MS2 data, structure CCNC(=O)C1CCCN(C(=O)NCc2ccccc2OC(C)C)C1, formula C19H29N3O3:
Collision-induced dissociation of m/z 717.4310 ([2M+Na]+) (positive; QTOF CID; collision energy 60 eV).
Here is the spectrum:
low abundance [<5%]	222.123
less abundant [5-30%]	179.117 [C10H15N2O+],328.165
abundant [>30%]	370.211 [C19H29N3NaO3+]
Collision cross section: 267.9
